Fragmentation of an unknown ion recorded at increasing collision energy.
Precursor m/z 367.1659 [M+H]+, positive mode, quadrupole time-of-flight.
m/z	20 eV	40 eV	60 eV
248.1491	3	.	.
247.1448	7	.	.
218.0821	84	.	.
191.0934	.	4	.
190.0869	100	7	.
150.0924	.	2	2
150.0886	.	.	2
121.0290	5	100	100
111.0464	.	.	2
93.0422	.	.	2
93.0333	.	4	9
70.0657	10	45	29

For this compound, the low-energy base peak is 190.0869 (C11H12NO2+) and the high-energy base peak is 121.0290 (C7H5O2+).
fragments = 218.0821 C12H12NO3+, 190.0869 C11H12NO2+, 121.0290 C7H5O2+, 70.0657 C4H8N+
formula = C21H22N2O4
smiles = COc1ccc2c(c1)CCN2C(=O)C1CCCN1C(=O)c1ccccc1O
